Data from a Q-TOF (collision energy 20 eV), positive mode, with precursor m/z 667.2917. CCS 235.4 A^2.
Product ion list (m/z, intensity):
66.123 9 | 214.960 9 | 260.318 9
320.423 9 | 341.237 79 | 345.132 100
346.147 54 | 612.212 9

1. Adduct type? [2M+Na]+
2. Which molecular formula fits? C14H21F3N2O3
3. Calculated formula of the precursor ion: C28H42F6N4NaO6+
